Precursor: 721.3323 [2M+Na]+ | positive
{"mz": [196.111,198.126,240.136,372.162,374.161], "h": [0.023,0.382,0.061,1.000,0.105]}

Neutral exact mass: 349.1712. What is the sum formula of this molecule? C19H27NO3S. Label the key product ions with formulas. 240.136 C14H19NNaO+; 198.126 C12H17NNa+. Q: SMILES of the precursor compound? O=C(CS(=O)(=O)C1CCCC1)N1CCCCC1Cc1ccccc1. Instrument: Bruker timsTOF Pro 2. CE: 60 eV. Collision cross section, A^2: 262.6.
